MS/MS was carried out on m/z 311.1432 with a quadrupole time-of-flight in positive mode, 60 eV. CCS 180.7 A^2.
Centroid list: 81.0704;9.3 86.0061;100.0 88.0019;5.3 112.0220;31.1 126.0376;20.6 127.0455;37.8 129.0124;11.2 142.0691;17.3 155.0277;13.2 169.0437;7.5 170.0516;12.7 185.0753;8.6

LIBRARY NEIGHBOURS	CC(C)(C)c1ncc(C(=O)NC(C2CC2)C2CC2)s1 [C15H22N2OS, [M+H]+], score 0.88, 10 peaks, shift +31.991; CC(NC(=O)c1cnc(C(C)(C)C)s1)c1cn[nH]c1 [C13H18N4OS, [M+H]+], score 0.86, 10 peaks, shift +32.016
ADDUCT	[M+H]+
FORMULA	C15H22N2O3S
FRAGMENTS	170.0516 C7H10N2OS+; 155.0277 C6H7N2OS+; 142.0691 C7H12NS+; 129.0124 C4H5N2OS+; 127.0455 C6H9NS+; 126.0376 C6H8NS+; 86.0061 C3H4NS+; 81.0704 C6H9+
SMILES	CC(C)(C)c1ncc(C(=O)NC2(C(=O)O)CCCCC2)s1
